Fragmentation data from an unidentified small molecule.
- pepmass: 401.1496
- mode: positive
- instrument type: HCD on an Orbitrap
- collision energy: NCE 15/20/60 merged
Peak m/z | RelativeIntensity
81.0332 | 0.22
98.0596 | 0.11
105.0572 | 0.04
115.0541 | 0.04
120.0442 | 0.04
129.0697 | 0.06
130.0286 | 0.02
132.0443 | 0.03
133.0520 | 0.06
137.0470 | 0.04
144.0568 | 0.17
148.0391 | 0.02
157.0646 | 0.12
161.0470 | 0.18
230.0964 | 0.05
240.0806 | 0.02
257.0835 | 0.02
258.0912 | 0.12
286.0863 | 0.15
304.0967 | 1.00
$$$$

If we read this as [M+H]+, the neutral should be 401.1496 - 1.0073 = 400.1423 Da.
Neutral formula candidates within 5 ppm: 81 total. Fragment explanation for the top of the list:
C24H20N2O4 0.0 ppm, 100%
C15H22FN6O4P -0.2 ppm, 100%
C14H18F2N8O4 +1.0 ppm, 99%
Fragment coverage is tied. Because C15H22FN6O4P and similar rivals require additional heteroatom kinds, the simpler C24H20N2O4 is chosen (0.0 ppm; RDBE 16).
Annotated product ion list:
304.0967 C19H14NO3+, loss of C5H7NO
286.0863 C19H12NO2+, loss of C5H9NO2
161.0470 C9H7NO2+, loss of C15H14NO2
144.0568 C10H8O+, loss of C14H13N2O3
81.0332 C5H5O+, loss of C19H16N2O3
Best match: O=C(COc1ccc2ccccc2c1)Nc1ccccc1C(=O)NCc1ccco1 [C24H20N2O4]
